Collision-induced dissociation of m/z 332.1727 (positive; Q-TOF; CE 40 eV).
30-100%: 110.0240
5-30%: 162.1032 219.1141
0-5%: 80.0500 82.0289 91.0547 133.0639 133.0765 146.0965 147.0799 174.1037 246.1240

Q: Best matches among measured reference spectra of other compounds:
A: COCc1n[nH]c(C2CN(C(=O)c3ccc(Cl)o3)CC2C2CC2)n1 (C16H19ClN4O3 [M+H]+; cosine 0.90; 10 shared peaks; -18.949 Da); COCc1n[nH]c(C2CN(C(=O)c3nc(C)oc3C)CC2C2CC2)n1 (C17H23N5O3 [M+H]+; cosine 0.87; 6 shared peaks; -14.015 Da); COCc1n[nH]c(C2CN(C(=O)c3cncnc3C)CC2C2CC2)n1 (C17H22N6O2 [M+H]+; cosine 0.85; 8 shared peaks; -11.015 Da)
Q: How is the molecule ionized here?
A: [M+H]+
Q: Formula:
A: C16H21N5O3
Q: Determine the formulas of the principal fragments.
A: 219.1141 C12H15N2O2+, 174.1037 C10H12N3+, 162.1032 C9H12N3+, 133.0765 C8H9N2+, 110.0240 C5H4NO2+, 82.0289 C4H4NO+
Q: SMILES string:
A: COCc1n[nH]c(C2CN(C(=O)c3coc(C)n3)CC2C2CC2)n1
